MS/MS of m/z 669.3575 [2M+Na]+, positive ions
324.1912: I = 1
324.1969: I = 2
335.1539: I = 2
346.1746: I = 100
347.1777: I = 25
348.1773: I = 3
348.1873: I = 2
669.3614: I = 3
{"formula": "C16H25N3O4", "fragments": "346.1746 C16H25N3NaO4+", "instrument": "Bruker timsTOF Pro 2", "collision_energy": "20 eV", "ccs": "260.6"}
